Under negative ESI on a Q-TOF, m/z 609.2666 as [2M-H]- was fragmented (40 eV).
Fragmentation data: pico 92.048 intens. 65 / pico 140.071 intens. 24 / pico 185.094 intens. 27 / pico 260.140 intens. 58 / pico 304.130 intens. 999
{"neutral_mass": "305.1376", "formula": "C15H19N3O4", "precursor_ion": "C30H37N6O8-", "fragments": "304.130 C15H18N3O4-, 260.140 C14H18N3O2-", "smiles": "C1CCCN(CC(=O)O)C(=O)C1NC(=O)Cc1cccnc1"}
